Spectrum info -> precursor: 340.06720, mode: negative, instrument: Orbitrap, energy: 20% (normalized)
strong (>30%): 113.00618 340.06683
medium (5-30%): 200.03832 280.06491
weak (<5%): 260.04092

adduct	[M-H]-
formula	C15H19NO4S2
precursor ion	C15H18NO4S2-
fragments	200.03832 C8H10NO3S-, 113.00618 C5H5OS-
smiles	CCOc1ccc(S(=O)(=O)NCCSCc2ccco2)cc1
